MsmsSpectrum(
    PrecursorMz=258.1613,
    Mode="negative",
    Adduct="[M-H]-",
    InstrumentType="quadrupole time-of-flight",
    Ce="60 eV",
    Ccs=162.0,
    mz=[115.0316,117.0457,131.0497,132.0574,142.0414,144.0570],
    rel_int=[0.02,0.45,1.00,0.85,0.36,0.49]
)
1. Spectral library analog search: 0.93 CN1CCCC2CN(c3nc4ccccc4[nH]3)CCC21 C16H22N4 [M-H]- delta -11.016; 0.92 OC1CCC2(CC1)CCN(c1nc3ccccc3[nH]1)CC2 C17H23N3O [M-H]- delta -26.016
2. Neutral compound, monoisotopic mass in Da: 259.1685
3. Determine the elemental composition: C15H21N3O
4. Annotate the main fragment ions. 144.0570 C8H6N3-; 142.0414 C8H4N3-; 132.0574 C7H6N3-; 117.0457 C7H5N2-
5. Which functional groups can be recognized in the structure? alcohol, benzene ring, piperidine, imidazole
6. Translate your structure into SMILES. CCC1(CO)CCCN(c2nc3ccccc3[nH]2)C1
